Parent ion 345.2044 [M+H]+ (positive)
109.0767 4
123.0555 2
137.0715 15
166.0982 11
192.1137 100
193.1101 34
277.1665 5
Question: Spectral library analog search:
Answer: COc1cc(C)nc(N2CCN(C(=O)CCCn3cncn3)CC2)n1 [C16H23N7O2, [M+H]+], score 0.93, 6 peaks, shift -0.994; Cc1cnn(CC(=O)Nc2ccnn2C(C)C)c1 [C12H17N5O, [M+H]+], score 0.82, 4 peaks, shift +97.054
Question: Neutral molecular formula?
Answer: C17H24N6O2
Question: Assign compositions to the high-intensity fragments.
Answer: 193.1101 C9H13N4O+, 192.1137 C10H14N3O+, 137.0715 C7H9N2O+
Question: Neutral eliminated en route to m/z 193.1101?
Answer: C8H12N2O
Question: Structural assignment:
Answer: COc1cc(C)nc(N2CCN(C(=O)CCCn3cccn3)CC2)n1
Question: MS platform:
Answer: Bruker timsTOF Pro 2
Question: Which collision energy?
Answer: 40 eV
Question: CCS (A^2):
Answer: 175.8
